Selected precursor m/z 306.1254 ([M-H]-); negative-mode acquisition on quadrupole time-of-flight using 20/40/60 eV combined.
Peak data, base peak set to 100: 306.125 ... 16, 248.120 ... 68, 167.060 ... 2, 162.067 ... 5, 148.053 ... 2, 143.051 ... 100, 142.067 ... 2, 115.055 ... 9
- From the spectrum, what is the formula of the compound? C18H17N3O2
- Structure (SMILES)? O=C(COc1ccc2ccccc2c1)Nc1cc(C2CC2)n[nH]1
- Identified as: N-(3-cyclopropyl-1H-pyrazol-5-yl)-2-(naphthalen-2-yloxy)acetamide
